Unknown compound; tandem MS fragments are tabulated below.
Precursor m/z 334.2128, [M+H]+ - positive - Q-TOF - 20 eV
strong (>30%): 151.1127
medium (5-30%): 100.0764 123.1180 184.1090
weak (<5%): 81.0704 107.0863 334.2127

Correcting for [M+H]+, the parent compound comes out at 334.2128 - 1.0073 = 333.2055 Da.
Formula: C18H27N3O3, +0.8 ppm, RDBE 7 (one of 16 candidates at 10 ppm).
My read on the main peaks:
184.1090 C8H14N3O2+, loss of C10H14O
151.1127 C10H15O+, loss of C8H13N3O2
123.1180 C9H15+, loss of C9H13N3O3
100.0764 C5H10NO+, loss of C13H18N2O2; methylene-morpholinium
Output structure Cc1noc(C2C(C)OCCN2C(=O)C=C2CCC(C)(C)CC2)n1, formula C18H27N3O3.
